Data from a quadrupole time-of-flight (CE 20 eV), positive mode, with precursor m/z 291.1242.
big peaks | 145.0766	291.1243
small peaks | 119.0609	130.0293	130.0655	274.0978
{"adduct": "[M+H]+", "candidate_formulas": "C17H14N4O (+0.6 ppm), C10H20F2O7 (-2.7 ppm), C6H17ClF2N8O (-4.4 ppm), C10H11FN10 (+5.9 ppm), C9H21ClF2N4S (+8.9 ppm); 32 CHNOPSFCl formulas within 10 ppm", "formula": "C17H14N4O", "precursor_ion": "C17H15N4O+", "rdbe": "13", "smiles": "CC(NC(=O)c1ccc(C#N)cc1)c1nc2ccccc2[nH]1"}
